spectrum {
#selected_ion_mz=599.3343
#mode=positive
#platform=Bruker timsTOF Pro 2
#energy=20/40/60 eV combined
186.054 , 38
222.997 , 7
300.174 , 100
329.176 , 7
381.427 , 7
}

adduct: [2M+H]+
formula: C17H21N3O2
fragments: 186.054 C11H8NO2+
smiles: Cc1nc(-c2ccccc2)oc1C(=O)N1CC(C)NC(C)C1
